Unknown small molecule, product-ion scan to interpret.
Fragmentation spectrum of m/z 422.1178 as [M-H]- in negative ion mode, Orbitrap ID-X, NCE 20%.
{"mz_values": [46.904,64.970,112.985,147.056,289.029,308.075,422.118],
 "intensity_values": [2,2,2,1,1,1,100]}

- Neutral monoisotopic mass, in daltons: 423.1253
- Assign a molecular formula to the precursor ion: C22H20N3O4S-
- Chemical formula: C22H21N3O4S
- Determine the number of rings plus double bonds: 14
- Notes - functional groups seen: lactam, sulfonamide, benzene ring, pyridine
- SMILES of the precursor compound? Cc1ccc(CNS(=O)(=O)c2ccc3c(c2)C(=O)N(C)c2ncccc2O3)cc1C
